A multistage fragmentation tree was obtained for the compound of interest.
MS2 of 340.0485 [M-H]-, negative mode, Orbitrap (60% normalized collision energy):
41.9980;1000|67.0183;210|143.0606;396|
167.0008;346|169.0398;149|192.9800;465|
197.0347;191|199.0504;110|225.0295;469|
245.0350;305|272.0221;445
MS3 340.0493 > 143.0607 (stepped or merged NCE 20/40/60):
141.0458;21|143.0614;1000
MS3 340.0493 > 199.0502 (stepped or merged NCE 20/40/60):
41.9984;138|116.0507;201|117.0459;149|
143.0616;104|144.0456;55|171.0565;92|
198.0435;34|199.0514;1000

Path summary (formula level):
C17H11ClN3O3- -(C6H4ClNO)-> C11H7N2O2-
Formula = C17H12ClN3O3
Smiles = c1(C(=O)Nc2ccc(NC(=O)c3cccnc3)cc2Cl)ccco1
